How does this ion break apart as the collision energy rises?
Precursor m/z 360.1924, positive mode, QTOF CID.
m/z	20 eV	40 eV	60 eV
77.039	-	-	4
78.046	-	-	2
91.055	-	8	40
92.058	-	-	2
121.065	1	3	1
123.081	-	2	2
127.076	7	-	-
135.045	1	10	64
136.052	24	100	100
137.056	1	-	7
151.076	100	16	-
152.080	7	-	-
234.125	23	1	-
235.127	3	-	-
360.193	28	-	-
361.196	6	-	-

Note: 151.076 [C9H11O2+] is the top peak at low CE, replaced by 136.052 [C6H6N3O+] once the energy is high.
adduct: [M+H]+
fragments: 234.125 C12H16N3O2+, 151.076 C9H11O2+, 136.052 C6H6N3O+, 135.045 C8H7O2+, 91.055 C7H7+
formula: C19H25N3O4
smiles: COc1cccc(Cn2nccc2NC(=O)CCC2CCCO2)c1OC
